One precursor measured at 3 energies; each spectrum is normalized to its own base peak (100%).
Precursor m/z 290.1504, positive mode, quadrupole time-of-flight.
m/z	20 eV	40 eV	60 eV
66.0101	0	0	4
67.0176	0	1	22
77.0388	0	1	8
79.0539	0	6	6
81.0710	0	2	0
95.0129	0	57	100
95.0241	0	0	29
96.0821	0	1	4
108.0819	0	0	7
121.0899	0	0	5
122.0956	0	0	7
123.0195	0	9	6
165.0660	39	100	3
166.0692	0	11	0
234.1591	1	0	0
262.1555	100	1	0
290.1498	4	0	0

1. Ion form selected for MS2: [M+H-NH3]+
2. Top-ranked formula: C15H22N4O3
3. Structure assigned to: N-(1-carbamoylcyclopentyl)-N-methyl-6-oxo-1-propyl-1,6-dihydropyridazine-3-carboxamide
4. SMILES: CCCn1nc(C(=O)N(C)C2(C(N)=O)CCCC2)ccc1=O
